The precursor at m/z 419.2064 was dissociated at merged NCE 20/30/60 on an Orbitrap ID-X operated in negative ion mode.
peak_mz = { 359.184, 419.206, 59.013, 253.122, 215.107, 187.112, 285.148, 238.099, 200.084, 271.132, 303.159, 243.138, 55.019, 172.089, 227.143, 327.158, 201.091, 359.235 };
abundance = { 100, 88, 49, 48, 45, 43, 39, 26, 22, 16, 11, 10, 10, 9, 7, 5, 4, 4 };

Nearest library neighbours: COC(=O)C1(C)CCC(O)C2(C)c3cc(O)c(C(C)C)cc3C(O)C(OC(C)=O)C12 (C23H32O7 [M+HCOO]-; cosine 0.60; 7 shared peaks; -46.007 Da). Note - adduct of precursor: [M-H]-. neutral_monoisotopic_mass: 420.2148. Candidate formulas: C14H29ClF4N8 (-0.7 ppm), C11H33ClN10O3S (-2.3 ppm), C23H32O7 (-2.7 ppm); 53 CHNOPSFCl formulas within 5 ppm. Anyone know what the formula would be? C23H32O7. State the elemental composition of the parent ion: C23H31O7-. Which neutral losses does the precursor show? C2H4O2 (acetic acid) to 359.184. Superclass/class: Diterpenoids. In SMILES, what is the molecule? CC(=O)OC1C(O)c2cc(C(C)C)cc(O)c2C2(C)C(O)CCC(C)(C(=O)OC)C12. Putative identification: Methyl 6-(acetyloxy)-1,7,11-trihydroxyabieta-8(14),9(11),12-trien-18-oate.
